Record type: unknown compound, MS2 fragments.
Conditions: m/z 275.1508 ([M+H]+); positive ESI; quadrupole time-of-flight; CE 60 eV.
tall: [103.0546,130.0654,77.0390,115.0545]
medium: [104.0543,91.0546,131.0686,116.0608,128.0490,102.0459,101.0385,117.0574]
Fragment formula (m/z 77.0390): C6H5+. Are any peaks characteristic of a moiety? 91.0546 = benzyl/tropylium, 77.0390 = phenyl. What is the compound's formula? C14H18N4O2. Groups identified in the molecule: alcohol; benzene ring. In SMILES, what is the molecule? CCOCC(O)Cn1nnnc1C=Cc1ccccc1.
